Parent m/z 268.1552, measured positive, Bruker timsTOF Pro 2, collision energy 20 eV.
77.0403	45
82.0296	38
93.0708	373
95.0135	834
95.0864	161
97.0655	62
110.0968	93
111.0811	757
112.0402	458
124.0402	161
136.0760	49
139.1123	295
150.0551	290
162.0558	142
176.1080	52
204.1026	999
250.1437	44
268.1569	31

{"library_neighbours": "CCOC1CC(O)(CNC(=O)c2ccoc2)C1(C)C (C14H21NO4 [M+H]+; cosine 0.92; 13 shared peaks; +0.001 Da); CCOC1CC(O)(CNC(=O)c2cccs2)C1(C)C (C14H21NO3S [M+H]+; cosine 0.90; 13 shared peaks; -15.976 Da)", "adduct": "[M+H]+", "neutral_mass": "267.1471", "candidate_formulas": "C14H21NO4 (+3.2 ppm), C9H22ClN5O2 (+6.4 ppm), C14H22ClN3 (-8.6 ppm); 13 CHNOPSFCl formulas within 10 ppm", "formula": "C14H21NO4", "name": "N-[(3-ethoxy-1-hydroxy-2,2-dimethylcyclobutyl)methyl]furan-2-carboxamide", "smiles": "CCOC1CC(O)(CNC(=O)c2ccco2)C1(C)C"}
